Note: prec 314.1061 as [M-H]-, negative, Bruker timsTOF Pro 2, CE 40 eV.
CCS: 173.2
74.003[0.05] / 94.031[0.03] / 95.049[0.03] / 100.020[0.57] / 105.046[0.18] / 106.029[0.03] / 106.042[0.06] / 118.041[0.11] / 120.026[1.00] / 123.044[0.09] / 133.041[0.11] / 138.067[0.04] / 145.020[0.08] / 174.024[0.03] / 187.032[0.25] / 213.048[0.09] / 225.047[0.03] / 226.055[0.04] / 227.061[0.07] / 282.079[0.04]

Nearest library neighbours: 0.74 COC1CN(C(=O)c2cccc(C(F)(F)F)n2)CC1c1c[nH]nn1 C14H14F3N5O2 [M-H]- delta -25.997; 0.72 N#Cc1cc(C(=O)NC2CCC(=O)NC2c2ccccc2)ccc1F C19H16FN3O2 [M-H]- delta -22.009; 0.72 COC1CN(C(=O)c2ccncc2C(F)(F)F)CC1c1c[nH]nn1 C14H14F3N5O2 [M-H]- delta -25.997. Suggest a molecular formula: C15H14FN5O2. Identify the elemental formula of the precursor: C15H13FN5O2-. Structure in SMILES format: COC1CN(C(=O)c2ccc(F)c(C#N)c2)CC1c1c[nH]nn1.
